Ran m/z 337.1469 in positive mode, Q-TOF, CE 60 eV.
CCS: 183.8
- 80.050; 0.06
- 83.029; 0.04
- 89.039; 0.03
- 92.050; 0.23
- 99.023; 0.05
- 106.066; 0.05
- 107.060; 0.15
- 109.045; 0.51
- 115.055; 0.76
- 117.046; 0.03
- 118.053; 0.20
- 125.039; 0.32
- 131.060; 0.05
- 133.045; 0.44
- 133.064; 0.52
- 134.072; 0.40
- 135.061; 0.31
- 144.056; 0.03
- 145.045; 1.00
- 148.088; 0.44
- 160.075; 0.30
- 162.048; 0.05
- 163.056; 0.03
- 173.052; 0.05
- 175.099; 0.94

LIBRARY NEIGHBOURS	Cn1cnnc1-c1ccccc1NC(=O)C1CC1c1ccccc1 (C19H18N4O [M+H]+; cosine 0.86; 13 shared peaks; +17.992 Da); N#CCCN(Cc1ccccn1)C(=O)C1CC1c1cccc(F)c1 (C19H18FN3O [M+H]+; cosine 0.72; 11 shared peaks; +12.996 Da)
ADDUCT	[M+H]+
NEUTRAL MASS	336.1386
FORMULA	C19H17FN4O
PRECURSOR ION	C19H18FN4O+
SMILES	Cn1cnnc1-c1ccccc1NC(=O)C1CC1c1cccc(F)c1
